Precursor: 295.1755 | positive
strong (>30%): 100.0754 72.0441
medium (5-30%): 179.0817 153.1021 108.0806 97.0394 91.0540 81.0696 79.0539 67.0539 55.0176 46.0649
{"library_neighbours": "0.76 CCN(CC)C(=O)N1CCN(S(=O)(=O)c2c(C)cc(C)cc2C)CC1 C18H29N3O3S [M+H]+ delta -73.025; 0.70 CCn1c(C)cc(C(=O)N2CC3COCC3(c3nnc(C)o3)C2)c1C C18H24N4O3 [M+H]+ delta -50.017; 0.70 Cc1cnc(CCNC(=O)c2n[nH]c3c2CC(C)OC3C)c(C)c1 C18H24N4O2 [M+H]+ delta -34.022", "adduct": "[M+H]+", "formula": "C14H22N4O3", "fragments": "179.0817 C9H11N2O2+; 100.0754 C5H10NO+; 72.0441 C3H6NO+", "rdbe": "6", "smiles": "CN(C)C(=O)CCNC(=O)Nc1noc2c1CCCCC2", "instrument": "Orbitrap ID-X", "collision_energy": "60% (normalized)"}
